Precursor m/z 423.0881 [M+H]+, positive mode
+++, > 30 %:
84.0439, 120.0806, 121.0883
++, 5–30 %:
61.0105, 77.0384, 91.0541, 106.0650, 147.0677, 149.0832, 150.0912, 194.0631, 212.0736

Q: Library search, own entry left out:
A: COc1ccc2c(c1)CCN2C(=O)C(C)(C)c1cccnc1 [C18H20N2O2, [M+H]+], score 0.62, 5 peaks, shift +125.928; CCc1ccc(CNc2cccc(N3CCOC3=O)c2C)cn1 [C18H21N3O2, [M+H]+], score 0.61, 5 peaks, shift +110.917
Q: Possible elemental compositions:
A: C14H23ClF3N2O3PS (+0.1 ppm), C11H21ClF6N4S2 (+1.9 ppm), C15H22N2O8S2 (-2.2 ppm), C11H19ClN10O2S2 (-3.4 ppm), C18H15F5O6 (+4.6 ppm); 140 CHNOPSFCl formulas within 5 ppm
Q: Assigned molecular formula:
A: C15H22N2O8S2
Q: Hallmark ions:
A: 77.0384 = phenyl
Q: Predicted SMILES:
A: Cc1ccc(S(=O)(=O)NC(CCC(=O)O)C(=O)O)c(C)c1N(C)S(C)(=O)=O
Q: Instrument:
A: Orbitrap ID-X, MSn scans merged into one pseudo-MS2
Q: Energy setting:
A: merged NCE 20/30/40/60
